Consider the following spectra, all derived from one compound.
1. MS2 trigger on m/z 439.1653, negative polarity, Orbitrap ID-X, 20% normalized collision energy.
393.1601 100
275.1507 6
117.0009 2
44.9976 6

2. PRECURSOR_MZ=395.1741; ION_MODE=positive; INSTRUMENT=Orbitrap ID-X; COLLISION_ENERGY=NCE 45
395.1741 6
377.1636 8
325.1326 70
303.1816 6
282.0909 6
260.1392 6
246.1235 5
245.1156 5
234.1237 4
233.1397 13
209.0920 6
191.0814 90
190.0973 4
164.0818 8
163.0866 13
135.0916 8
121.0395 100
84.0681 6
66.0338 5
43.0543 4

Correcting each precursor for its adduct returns 394.1671 from 439.1653 as [M+HCOO]-, 394.1668 from 395.1741 as [M+H]+.
Q: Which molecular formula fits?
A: C18H26N4O4S
Q: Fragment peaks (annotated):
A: from the [M+HCOO]- precursor, 393.1601 C18H25N4O4S-, 275.1507 C14H19N4O2-
Q: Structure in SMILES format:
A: CC(C)C(=O)Nc1cc(C(=O)N2CCN(C3CCS(=O)(=O)C3)CC2)ccn1
